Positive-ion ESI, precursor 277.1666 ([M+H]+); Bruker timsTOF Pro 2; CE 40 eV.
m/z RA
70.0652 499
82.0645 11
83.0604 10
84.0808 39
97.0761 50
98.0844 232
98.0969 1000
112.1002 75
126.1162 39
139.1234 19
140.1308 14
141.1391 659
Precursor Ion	C14H21N4O2+
Fragments	141.1391 C8H17N2+, 112.1002 C6H12N2+, 98.0969 C6H12N+, 98.0844 C5H10N2+, 70.0652 C4H8N+
Formula	C14H20N4O2
Rdbe	7
Smiles	CCCN1CCN(Cc2nc(-c3ccco3)no2)CC1
